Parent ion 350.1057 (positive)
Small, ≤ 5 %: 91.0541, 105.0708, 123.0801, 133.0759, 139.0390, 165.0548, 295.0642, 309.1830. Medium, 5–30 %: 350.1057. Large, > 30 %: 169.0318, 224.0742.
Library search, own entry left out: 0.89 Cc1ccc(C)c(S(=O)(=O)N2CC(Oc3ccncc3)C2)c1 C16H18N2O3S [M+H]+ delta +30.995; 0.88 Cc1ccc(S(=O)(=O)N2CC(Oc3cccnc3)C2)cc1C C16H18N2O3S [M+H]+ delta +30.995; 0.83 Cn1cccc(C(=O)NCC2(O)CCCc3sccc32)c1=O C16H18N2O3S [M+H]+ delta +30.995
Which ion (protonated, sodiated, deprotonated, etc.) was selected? [M+H]+
Which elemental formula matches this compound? C17H19NO5S
Which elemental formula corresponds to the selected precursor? C17H20NO5S+
SMILES: O(c1cc(C)oc(=O)c1)C1CN(S(=O)(=O)c2ccc(CC)cc2)C1
Which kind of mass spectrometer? Orbitrap ID-X
Which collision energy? NCE 15%
